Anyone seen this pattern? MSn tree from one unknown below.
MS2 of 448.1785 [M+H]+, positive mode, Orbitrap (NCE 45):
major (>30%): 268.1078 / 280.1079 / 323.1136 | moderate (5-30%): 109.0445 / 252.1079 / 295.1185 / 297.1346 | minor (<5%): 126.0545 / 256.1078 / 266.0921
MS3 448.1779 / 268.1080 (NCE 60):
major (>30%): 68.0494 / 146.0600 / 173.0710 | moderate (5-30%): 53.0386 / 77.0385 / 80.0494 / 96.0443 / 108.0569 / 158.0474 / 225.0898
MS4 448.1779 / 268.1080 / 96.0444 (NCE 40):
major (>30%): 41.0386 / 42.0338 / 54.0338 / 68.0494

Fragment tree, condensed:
C24H23FN5O3+, minus C9H9FN2O gives C15H14N3O2+, minus C10H8N2O gives C5H6NO+
1. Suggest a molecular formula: C24H22FN5O3
2. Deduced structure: COc1ccc(-c2cc3nc4c(c(=O)n3[nH]2)CN(C(=O)NCc2cccc(F)c2)CC4)cc1
